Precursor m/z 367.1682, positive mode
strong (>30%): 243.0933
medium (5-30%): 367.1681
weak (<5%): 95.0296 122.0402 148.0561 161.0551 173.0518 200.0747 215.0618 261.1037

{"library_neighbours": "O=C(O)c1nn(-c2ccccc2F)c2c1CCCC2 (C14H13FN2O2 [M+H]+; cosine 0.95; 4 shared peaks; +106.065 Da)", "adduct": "[M+H]+", "formula": "C19H19FN6O", "name": "1-(3-fluorophenyl)-3-{5H,6H,7H,8H-[1,2,4]triazolo[1,5-a]pyrazine-7-carbonyl}-4,5,6,7-tetrahydro-1H-indazole", "smiles": "O=C(c1nn(-c2cccc(F)c2)c2c1CCCC2)N1CCn2ncnc2C1", "instrument": "Bruker timsTOF Pro 2", "collision_energy": "stepped 20/40/60 eV", "ccs": "194.0"}
